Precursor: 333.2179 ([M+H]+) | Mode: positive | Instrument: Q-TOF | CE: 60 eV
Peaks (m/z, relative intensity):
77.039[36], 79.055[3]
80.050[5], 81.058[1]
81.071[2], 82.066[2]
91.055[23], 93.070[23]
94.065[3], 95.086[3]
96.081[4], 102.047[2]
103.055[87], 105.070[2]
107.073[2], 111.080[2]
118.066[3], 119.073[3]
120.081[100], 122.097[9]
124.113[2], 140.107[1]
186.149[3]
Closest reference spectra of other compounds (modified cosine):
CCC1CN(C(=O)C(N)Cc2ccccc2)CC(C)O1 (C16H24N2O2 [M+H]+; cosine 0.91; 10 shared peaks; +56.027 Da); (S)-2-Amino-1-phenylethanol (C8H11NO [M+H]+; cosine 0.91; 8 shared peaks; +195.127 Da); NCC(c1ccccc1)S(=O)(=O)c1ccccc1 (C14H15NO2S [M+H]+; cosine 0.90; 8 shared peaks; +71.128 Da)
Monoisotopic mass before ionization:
332.2100
MolecularFormula:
C19H28N2O3
Annotated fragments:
122.097 C8H12N+, 120.081 C8H10N+, 103.055 C8H7+, 96.081 C6H10N+, 93.070 C7H9+, 91.055 C7H7+, 80.050 C5H6N+, 77.039 C6H5+
Which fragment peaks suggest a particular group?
120.081 = phenylalanine immonium; 91.055 = benzyl/tropylium; 77.039 = phenyl
In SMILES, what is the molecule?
CCOC1CC(O)C12CCN(C(=O)C(N)Cc1ccccc1)CC2
